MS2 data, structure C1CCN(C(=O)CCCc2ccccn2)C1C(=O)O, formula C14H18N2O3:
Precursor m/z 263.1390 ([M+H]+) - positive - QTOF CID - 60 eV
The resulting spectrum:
strong (>30%): 92.0499 120.0811
medium (5-30%): 78.0344 118.0657
weak (<5%): 65.0390 70.0658 77.0392 80.0499 91.0547 94.0643 106.0654
Ion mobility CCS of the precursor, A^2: 157.3
